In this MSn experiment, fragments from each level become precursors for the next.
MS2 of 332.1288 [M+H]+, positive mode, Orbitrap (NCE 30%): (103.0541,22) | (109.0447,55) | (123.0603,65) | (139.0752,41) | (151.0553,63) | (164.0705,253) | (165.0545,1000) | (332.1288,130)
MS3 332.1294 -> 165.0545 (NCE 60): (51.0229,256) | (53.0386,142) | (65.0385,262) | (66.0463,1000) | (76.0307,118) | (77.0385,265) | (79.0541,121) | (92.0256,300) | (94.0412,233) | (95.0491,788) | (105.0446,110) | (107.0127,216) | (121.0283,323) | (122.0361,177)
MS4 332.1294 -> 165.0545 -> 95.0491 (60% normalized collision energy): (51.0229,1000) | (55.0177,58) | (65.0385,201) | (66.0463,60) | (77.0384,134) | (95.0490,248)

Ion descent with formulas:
C18H19FNO4+ -(C9H10FNO)-> C9H9O3+ -(C3H2O2)-> C6H7O+
- Formula: C18H18FNO4
- Translate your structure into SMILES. COc1ccc(C(=O)NC2(c3ccccc3F)COC2)cc1OC
